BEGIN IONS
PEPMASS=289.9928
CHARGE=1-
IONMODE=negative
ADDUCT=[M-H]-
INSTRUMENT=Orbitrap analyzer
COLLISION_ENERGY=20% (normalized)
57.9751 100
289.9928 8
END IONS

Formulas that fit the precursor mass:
C11H8F3NOS2 (+0.5 ppm), C8H13Cl2FNO3P (+2.3 ppm), C13H4ClF2N3O (-3.5 ppm); 27 CHNOPSFCl formulas within 5 ppm
Provide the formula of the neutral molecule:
C11H8F3NOS2
What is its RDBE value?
7
What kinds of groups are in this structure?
lactam, thioether, benzene ring, trifluoromethyl
Give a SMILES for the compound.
O=C1NC(=S)SC1Cc1ccc(C(F)(F)F)cc1
